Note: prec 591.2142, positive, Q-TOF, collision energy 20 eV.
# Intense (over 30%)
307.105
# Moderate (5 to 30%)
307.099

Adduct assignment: [2M+Na]+. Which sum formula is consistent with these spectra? C14H15F3N2O.
